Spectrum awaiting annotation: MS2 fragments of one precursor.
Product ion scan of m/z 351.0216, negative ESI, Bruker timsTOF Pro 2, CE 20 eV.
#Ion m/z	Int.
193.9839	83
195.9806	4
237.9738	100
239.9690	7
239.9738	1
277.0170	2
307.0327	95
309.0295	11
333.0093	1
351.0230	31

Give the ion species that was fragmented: [M-H]-. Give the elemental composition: C15H13ClN2O4S. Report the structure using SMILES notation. O=C(O)C1COCCN1C(=O)c1csc(-c2cccc(Cl)c2)n1.
